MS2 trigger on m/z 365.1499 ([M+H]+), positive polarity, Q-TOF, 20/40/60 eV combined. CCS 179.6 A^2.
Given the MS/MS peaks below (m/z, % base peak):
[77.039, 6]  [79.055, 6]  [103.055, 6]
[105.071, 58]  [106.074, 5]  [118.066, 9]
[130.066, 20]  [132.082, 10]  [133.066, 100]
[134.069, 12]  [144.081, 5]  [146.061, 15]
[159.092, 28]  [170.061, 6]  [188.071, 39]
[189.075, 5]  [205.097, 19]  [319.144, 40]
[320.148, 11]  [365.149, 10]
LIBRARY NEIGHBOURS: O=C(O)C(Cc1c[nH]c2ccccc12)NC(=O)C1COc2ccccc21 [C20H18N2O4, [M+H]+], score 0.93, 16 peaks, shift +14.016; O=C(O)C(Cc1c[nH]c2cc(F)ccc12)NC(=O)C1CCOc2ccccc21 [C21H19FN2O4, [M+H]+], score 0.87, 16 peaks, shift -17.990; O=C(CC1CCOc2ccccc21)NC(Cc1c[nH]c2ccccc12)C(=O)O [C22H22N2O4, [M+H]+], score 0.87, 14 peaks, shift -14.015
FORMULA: C21H20N2O4
DIAGNOSTIC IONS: 159.092 = tryptophan immonium, 130.066 = indolylmethyl (quinolinium)
GROUPS: carboxylic acid; amide; benzene ring; indole
SMILES: O=C(O)C(Cc1c[nH]c2ccccc12)NC(=O)C1CCOc2ccccc21
